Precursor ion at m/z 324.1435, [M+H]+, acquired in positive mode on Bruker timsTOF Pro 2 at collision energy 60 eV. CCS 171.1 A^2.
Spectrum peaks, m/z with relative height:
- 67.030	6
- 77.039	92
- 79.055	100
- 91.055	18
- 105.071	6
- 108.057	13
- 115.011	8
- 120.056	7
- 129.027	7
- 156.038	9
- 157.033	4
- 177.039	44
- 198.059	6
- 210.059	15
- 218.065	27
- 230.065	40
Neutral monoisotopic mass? 323.1358. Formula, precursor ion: C15H17F3N5+. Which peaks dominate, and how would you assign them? 230.065 C8H7F3N5+; 79.055 C6H7+; 77.039 C6H5+. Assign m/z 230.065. C8H7F3N5+. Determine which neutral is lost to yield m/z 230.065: C7H10. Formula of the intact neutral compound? C15H16F3N5. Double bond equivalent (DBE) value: 9. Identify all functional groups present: aniline nitrogen, pyrimidine, trifluoromethyl. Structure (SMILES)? c12nc(C)cc(N3CC4C5CCC(C5)C43)n1nc(C(F)(F)F)n2. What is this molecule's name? 3-[5-methyl-2-(trifluoromethyl)-[1,2,4]triazolo[1,5-a]pyrimidin-7-yl]-3-azatricyclo[4.2.1.0,2,5]nonane.
